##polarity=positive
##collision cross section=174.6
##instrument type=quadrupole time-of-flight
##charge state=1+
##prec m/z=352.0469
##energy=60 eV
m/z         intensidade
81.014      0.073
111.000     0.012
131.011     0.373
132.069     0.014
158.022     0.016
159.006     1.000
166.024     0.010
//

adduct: [M+H]+
formula: C16H9ClF3N3O
smiles: O=C(Nc1ccnn1-c1ccc(Cl)cc1)c1c(F)cc(F)cc1F
